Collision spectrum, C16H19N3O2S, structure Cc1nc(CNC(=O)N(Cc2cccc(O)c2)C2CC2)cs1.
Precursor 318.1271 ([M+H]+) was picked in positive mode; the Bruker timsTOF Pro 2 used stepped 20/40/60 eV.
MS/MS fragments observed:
S > 30 %:
107.050 [C7H7O+] 112.022 [C5H6NS+] 155.028 [C6H7N2OS+] 164.108 [C10H14NO+]
M 5–30 %:
70.995 77.039 [C6H5+] 318.127 [C16H20N3O2S+]
CCS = 172.6
